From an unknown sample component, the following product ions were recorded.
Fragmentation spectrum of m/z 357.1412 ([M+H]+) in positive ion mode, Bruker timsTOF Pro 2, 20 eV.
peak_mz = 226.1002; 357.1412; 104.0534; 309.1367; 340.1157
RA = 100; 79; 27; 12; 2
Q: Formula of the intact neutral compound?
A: C17H25ClN2O2S
Q: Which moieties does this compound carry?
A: amide, primary amine, thioether, benzene ring, piperidine, aryl chloride
Q: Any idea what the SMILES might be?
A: CSCCC(N)C(=O)N1CCCC(COc2ccccc2Cl)C1
